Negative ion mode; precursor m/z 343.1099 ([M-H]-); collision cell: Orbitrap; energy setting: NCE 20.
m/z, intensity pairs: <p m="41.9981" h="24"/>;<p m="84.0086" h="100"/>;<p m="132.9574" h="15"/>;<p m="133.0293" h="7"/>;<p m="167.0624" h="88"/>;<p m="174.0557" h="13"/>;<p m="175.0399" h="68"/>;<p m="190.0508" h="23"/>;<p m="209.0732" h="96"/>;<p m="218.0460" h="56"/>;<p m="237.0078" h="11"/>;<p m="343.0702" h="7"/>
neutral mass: 344.1172
precursor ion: C18H16FN2O4-
diagnostic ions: 41.9981 = cyanate
formula: C18H17FN2O4
rdbe: 11
groups: alcohol; urea; benzene ring; furan; aryl fluoride
smiles: O=C(NCc1ccc(F)cc1)NCC(O)c1ccc(-c2ccco2)o1
